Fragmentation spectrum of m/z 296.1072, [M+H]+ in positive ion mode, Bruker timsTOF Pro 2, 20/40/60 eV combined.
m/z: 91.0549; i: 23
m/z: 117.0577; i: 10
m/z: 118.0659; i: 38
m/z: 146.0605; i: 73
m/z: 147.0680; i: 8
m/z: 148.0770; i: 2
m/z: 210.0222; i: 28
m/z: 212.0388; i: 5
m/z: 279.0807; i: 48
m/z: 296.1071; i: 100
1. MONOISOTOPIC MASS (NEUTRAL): 295.0991
2. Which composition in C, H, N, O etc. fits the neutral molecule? C13H17N3O3S
3. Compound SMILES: c1cc(S(=O)(=O)N2CCC(N)C2)cc2c1CCNC2=O
